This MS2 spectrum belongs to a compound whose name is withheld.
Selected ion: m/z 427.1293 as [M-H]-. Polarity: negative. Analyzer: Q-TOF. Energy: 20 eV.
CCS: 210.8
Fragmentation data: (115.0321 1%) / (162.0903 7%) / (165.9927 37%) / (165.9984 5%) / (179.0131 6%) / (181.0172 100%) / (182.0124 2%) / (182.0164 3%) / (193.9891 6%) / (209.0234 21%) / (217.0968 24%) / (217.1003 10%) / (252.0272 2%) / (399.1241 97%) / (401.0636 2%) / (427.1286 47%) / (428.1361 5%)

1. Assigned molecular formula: C20H21ClN6O3
2. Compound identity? 5-chloro-2-methoxy-N-{[4-(2-methylpropanamido)phenyl]methyl}-4-(1H-1,2,3,4-tetrazol-1-yl)benzamide
3. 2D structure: COc1cc(-n2cnnn2)c(Cl)cc1C(=O)NCc1ccc(NC(=O)C(C)C)cc1
